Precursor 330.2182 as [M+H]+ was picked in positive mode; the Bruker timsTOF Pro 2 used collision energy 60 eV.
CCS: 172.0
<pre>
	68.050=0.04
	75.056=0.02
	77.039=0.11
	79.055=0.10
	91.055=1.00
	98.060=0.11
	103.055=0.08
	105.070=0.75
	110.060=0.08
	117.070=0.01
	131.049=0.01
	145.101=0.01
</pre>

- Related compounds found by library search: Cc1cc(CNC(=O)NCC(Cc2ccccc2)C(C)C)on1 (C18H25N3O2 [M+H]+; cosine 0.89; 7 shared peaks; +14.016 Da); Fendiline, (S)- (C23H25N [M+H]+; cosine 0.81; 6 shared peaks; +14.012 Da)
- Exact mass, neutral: 329.2103
- Which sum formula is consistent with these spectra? C19H27N3O2
- Which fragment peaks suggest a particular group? 77.039 = phenyl
- Notes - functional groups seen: urea; benzene ring
- Resolved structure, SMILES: n1oc(C)c(CN(C)C(=O)NC(C)C(C)(C)c2ccccc2)c1C
